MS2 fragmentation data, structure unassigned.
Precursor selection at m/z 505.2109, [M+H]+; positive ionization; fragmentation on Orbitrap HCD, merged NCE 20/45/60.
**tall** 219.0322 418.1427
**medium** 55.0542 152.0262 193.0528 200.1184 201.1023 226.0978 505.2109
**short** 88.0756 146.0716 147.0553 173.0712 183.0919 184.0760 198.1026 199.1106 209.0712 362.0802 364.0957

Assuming [M+H]+, subtracting the adduct gives 505.2109 - 1.0073 = 504.2036 Da for the neutral.
164 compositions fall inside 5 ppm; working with C27H29ClN6O2 (-0.8 ppm; RDBE 16).
Key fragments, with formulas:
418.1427 C23H21ClN5O+, loss of morpholine (C4H9NO)
364.0957 C19H15ClN5O+, loss of C8H15NO
226.0978 C13H12N3O+, loss of C14H18ClN3O
219.0322 C11H8ClN2O+, loss of C16H22N4O
200.1184 C12H14N3+, loss of C15H16ClN3O2
193.0528 C10H10ClN2+, loss of C17H20N4O2
55.0542 C4H7+, loss of C23H23ClN6O2
Bond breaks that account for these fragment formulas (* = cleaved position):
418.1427 *C1CCN(c2ccc(NC(=O)c3cnn(-c4ccc(Cl)cc4)c3C)cc2C#N)CC1
226.0978 *C(=O)Nc1ccc(N2CCC(*)CC2)c(C#N)c1
219.0322 *C(=O)c1cnn(-c2ccc(Cl)cc2)c1C
200.1184 *Nc1ccc(N2CCC(*)CC2)c(C#N)c1
Solution: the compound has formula C27H29ClN6O2 and SMILES Cc1c(C(=O)Nc2ccc(N3CCC(N4CCOCC4)CC3)c(C#N)c2)cnn1-c1ccc(Cl)cc1.
